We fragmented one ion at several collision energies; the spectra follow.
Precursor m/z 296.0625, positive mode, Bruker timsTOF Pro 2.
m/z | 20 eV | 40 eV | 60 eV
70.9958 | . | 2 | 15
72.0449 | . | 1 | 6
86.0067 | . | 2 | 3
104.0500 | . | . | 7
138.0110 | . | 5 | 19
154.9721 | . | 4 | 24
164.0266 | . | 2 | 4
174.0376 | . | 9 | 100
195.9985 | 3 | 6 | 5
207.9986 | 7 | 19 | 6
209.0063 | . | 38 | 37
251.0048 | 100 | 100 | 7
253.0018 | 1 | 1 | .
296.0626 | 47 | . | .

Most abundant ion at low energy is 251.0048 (C11H8ClN2OS+); at high energy it is 174.0376 (C10H8NS+).
Q: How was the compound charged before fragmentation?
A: [M+H]+
Q: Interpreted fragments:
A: 251.0048 C11H8ClN2OS+; 207.9986 C10H7ClNS+; 174.0376 C10H8NS+
Q: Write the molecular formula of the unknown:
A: C13H14ClN3OS
Q: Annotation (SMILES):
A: CN(C)C(=O)NCc1cnc(-c2ccc(Cl)cc2)s1
Q: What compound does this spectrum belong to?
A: 1-{[2-(4-chlorophenyl)-1,3-thiazol-5-yl]methyl}-3,3-dimethylurea
